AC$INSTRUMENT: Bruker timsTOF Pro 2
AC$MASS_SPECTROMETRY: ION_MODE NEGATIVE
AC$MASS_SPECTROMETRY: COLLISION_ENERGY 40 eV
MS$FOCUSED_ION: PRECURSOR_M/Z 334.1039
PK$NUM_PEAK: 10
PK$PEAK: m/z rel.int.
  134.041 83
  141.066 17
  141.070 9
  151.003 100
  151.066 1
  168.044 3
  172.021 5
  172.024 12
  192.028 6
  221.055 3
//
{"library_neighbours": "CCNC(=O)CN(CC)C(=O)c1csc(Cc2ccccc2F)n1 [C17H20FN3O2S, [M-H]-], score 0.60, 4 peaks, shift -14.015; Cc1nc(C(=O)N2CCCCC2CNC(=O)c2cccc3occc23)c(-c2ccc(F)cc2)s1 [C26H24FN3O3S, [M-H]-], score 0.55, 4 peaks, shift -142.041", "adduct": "[M-H]-", "formula": "C16H18FN3O2S", "fragments": "192.028 C10H7FNS-; 141.066 C6H9N2O2-", "smiles": "n1c(C(=O)NCC(=O)NC(C)C)csc1Cc1ccccc1F"}
